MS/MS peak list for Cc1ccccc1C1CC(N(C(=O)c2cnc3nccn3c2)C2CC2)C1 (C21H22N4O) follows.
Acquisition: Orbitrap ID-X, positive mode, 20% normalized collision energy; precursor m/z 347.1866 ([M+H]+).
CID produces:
strong (>30%): 347.186 [C21H23N4O+]
medium (5-30%): 148.050 [C7H6N3O+]
weak (<5%): 145.101 [C11H13+] 160.086 203.092 [C10H11N4O+]
